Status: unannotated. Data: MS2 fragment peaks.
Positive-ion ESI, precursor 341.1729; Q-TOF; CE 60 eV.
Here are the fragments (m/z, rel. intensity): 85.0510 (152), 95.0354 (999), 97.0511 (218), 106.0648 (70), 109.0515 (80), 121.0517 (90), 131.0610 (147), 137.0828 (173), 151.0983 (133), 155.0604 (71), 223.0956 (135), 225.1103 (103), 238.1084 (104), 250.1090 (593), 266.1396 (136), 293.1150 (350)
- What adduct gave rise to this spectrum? [M+H]+
- Suggest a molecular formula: C17H20N6O2
- Structure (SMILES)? COC(=O)NCc1ccc(Nc2cc(C(C)C)nc3ncnn23)cc1
